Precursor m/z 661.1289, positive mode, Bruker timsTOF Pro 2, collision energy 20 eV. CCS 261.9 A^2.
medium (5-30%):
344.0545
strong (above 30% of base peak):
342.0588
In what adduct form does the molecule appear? [2M+Na]+
What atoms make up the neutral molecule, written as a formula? C13H15F2NO4S
What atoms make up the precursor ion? C26H30F4N2NaO8S2+
